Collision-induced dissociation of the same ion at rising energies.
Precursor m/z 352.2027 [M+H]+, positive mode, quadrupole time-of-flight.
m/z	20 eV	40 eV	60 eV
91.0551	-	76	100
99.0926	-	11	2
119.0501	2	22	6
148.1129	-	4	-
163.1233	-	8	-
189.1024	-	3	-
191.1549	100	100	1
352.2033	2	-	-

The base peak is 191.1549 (C12H19N2+) when the collision energy is low and 91.0551 (C7H7+) when it is high.
{"fragments": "191.1549 C12H19N2+; 119.0501 C8H7O+; 99.0926 C5H11N2+; 91.0551 C7H7+", "formula": "C21H25N3O2", "smiles": "O=C(NC1COc2ccccc21)N1CCCN(Cc2ccccc2)CC1"}
